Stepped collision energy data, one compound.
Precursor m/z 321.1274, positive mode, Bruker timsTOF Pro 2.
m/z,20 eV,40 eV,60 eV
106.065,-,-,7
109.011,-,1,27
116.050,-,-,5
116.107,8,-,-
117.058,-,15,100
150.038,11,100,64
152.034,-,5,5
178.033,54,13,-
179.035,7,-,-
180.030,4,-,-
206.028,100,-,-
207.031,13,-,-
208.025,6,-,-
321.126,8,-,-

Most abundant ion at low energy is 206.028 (C10H8NO2S+); at high energy it is 117.058 (C8H7N+).
adduct	[M+H]+
fragments	206.028 C10H8NO2S+; 178.033 C9H8NOS+; 150.038 C8H8NS+; 117.058 C8H7N+; 109.011 C6H5S+
formula	C16H20N2O3S
smiles	CC(NC(=O)CN1C(=O)CSc2ccccc21)C1CCCO1
